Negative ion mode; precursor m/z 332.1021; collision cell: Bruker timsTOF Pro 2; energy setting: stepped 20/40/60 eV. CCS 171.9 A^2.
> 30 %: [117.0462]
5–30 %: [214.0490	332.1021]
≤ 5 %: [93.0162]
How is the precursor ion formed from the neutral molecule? [M-H]-. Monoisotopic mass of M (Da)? 333.1089. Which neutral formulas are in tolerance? C12H12FN9O2 (-1.3 ppm), C17H14F3N3O (+1.4 ppm), C13H23Cl2F2NO2 (+6.0 ppm); 67 CHNOPSFCl formulas within 10 ppm. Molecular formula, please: C17H14F3N3O. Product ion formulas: 214.0490 C10H7F3NO-; 117.0462 C7H5N2-. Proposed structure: O=C(NC(Cn1cnc2ccccc21)c1ccc(F)cc1)C(F)F. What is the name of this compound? N-[2-(1H-1,3-benzodiazol-1-yl)-1-(4-fluorophenyl)ethyl]-2,2-difluoroacetamide.
